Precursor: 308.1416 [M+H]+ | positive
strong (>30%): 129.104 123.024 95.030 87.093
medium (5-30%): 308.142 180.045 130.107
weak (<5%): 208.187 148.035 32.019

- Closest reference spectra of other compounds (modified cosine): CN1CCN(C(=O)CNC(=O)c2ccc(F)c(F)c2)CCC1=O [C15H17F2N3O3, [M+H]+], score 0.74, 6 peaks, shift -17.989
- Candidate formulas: C15H18FN3O3 (+3.6 ppm), C10H19ClFN7O (+6.4 ppm), C14H26ClNO2S (-9.6 ppm); 34 CHNOPSFCl formulas within 10 ppm
- What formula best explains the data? C15H18FN3O3
- Predicted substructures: amide, lactam, benzene ring, aryl fluoride
- Suggested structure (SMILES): C1CC(=O)N(C)CCN1C(=O)CNC(=O)c1ccc(F)cc1
- Instrument: Bruker timsTOF Pro 2
- CE: stepped 20/40/60 eV
